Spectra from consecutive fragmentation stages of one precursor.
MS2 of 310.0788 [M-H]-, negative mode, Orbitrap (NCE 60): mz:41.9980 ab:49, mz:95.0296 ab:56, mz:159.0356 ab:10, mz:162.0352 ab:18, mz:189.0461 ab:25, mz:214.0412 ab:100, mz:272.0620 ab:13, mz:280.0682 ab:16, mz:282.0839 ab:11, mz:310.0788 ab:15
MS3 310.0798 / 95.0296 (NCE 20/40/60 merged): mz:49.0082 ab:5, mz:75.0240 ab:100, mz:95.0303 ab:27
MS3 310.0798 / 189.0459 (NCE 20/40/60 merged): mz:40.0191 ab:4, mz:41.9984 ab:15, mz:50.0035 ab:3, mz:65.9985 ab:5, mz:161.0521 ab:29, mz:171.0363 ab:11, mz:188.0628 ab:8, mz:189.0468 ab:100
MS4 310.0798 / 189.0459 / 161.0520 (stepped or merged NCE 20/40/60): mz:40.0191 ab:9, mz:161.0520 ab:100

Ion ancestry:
C17H10F2N3O-, minus C11H6FN3O gives C6H4F-
Q: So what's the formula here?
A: C17H11F2N3O
Q: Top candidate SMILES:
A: O=C(Nc1cnc(-c2ccc(F)cc2)nc1)c1ccc(F)cc1
